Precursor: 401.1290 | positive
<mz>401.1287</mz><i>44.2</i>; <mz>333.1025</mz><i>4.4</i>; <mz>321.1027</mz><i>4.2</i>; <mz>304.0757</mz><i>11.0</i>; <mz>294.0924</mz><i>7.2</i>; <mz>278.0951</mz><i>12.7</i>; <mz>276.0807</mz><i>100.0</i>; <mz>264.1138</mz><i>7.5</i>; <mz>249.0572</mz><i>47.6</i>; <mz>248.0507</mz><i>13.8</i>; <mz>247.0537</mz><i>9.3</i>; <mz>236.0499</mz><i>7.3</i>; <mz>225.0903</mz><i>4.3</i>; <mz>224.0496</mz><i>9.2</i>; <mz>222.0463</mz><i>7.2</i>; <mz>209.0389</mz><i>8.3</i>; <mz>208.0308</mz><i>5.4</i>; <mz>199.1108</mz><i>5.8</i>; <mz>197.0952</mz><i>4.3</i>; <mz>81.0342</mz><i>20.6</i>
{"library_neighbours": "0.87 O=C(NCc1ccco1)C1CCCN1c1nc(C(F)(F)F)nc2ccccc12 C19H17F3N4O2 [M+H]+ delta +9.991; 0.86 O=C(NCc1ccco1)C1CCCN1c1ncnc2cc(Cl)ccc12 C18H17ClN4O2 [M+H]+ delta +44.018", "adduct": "[M+H]+", "neutral_mass": "400.1205", "formula": "C19H20N4O4S", "name": "N-[(furan-2-yl)methyl]-1-(6-methanesulfonylquinazolin-4-yl)pyrrolidine-2-carboxamide", "smiles": "CS(=O)(=O)c1ccc2ncnc(N3CCCC3C(=O)NCc3ccco3)c2c1", "instrument": "Bruker timsTOF Pro 2", "collision_energy": "40 eV", "ccs": "197.9"}
